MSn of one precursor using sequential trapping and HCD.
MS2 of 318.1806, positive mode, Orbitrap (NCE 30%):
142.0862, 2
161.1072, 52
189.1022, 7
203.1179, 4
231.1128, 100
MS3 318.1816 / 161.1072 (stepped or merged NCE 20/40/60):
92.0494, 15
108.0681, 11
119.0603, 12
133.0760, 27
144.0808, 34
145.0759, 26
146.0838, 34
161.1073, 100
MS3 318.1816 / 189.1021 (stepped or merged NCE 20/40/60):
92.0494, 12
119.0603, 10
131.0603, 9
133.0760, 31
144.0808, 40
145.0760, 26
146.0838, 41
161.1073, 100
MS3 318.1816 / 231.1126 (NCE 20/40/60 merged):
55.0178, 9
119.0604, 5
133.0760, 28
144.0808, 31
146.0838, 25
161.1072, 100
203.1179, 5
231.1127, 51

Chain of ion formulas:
C17H24N3O3+, minus C7H11NO3 gives C10H13N2+
C17H24N3O3+, minus C6H11NO2 gives C11H13N2O+
C17H24N3O3+, minus C4H9NO gives C13H15N2O2+
- Name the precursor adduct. [M+H]+
- State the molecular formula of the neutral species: C17H23N3O3
- Canonical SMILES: CC1(C)Nc2ccccc2N(CCC(=O)N2CCOCC2)C1=O
